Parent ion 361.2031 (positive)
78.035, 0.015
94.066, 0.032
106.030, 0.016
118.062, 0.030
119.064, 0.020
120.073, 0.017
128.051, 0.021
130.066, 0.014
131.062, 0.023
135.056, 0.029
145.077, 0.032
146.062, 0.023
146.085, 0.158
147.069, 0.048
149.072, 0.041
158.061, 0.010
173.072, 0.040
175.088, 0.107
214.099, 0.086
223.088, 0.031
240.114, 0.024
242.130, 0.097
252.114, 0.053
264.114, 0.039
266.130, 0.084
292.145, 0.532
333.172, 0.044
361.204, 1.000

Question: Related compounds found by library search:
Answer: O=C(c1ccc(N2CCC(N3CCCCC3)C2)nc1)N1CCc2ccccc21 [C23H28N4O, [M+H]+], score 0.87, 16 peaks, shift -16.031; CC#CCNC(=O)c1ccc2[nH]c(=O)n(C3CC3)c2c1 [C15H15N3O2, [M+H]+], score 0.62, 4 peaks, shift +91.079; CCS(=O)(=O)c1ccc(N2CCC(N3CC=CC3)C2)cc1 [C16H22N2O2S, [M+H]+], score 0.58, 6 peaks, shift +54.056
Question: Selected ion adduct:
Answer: [M+H]+
Question: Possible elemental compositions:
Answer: C22H24N4O (+2.3 ppm), C20H29N2O2P (-2.3 ppm), C12H30F2N6S2 (+4.7 ppm); 49 CHNOPSFCl formulas within 10 ppm
Question: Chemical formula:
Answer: C22H24N4O
Question: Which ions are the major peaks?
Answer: 333.172 C20H21N4O+; 292.145 C18H18N3O+; 266.130 C16H16N3O+; 252.114 C15H14N3O+; 242.130 C14H16N3O+; 214.099 C12H12N3O+; 175.088 C10H11N2O+; 146.085 C9H10N2+
Question: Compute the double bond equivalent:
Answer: 13
Question: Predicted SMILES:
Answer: O=C(c1ccc(N2CCC(N3CC=CC3)C2)nc1)N1CCc2ccccc21
Question: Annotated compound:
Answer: 1-{6-[3-(2,5-dihydro-1H-pyrrol-1-yl)pyrrolidin-1-yl]pyridine-3-carbonyl}-2,3-dihydro-1H-indole
Question: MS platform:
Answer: Bruker timsTOF Pro 2
Question: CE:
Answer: stepped 20/40/60 eV
Question: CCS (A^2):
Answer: 192.3
